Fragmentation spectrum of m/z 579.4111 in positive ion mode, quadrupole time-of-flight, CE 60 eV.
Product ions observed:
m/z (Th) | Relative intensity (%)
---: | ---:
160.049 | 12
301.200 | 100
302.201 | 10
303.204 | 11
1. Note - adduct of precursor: [2M+Na]+
2. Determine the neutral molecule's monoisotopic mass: 278.2107
3. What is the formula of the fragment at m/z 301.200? C15H26N4NaO+
4. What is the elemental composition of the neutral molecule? C15H26N4O
5. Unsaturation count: 5
6. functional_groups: urea, imidazole
7. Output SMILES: CC1CC(C)(C)CCC1NC(=O)NCc1nccn1C
